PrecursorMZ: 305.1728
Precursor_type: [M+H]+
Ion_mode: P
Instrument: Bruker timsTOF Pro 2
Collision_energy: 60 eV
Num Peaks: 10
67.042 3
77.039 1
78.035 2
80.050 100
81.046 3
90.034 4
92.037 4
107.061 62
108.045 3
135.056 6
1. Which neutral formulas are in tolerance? C14H20N6O2 (+2.5 ppm), C8H22F2N6O4 (-5.1 ppm), C13H24N2O6 (+6.9 ppm); 23 CHNOPSFCl formulas within 10 ppm
2. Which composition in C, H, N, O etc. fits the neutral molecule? C14H20N6O2
3. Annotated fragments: 135.056 C7H7N2O+, 107.061 C6H7N2+, 90.034 C6H4N+
4. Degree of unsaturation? 8
5. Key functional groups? amide; methoxy; pyrazole
6. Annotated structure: COc1nc(NC(=O)c2cnn(CC(C)C)c2C2CC2)n[nH]1
